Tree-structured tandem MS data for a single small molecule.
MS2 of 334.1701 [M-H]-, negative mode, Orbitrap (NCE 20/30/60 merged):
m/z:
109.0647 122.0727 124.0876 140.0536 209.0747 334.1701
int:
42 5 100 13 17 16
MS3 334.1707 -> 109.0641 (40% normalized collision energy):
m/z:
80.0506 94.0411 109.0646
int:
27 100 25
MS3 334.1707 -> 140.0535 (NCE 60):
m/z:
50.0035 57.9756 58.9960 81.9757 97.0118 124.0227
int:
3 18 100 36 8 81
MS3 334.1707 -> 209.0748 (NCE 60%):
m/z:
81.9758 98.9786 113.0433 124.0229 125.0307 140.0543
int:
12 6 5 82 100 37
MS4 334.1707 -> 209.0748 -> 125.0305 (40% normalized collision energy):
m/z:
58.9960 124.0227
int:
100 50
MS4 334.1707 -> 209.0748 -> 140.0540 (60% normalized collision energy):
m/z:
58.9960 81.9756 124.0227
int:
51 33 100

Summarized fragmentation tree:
C16H24N5OS- -(C11H17N2OS)-> C5H7N3-
C16H24N5OS- -(C9H14N4O)-> C7H10NS-
C16H24N5OS- -(C6H11N3)-> C10H13N2OS- -(C4H6NO)-> C6H7NS-
C16H24N5OS- -(C6H11N3)-> C10H13N2OS- -(C3H3NO)-> C7H10NS-
FORMULA	C16H25N5OS
SMILES	Cn1nc(CC)cc1NC(=O)NC(C)c1nc(C(C)(C)C)cs1
